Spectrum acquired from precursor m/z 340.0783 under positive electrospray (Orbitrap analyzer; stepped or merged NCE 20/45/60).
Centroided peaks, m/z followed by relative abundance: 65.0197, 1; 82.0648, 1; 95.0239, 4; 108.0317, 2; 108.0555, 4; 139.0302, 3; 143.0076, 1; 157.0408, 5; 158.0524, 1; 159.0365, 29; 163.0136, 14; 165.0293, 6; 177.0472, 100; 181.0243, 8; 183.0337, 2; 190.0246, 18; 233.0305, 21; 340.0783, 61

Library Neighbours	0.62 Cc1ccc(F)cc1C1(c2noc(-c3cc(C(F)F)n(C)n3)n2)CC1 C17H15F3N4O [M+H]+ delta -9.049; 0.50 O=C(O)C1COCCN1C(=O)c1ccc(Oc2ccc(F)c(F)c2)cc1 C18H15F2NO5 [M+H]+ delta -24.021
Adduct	[M+H]+
Neutral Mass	339.0714
Formula	C12H11F2N7OS
Smiles	Cn1cc(-c2nsc(NC(=O)c3ccn(CC(F)F)n3)n2)cn1
